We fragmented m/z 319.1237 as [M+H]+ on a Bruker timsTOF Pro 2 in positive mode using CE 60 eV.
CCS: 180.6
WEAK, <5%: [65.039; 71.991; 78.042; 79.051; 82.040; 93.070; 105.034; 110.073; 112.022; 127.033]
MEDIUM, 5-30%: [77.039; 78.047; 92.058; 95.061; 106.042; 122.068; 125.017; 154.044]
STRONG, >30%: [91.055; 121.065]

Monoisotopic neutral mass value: 318.1150. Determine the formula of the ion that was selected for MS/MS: C15H19N4O2S+. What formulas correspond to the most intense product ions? 154.044 C6H8N3S+, 121.065 C8H9O+, 91.055 C7H7+. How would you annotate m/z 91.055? C7H7+. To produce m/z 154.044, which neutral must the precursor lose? C9H11NO2. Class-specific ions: 91.055 = benzyl/tropylium, 77.039 = phenyl. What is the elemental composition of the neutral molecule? C15H18N4O2S. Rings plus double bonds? 9. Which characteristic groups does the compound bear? amide, methoxy, thioether, benzene ring. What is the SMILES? COc1cccc(CNC(=O)CSc2nnc(C3CC3)[nH]2)c1. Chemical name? 2-[(5-cyclopropyl-4H-1,2,4-triazol-3-yl)sulfanyl]-N-[(3-methoxyphenyl)methyl]acetamide.
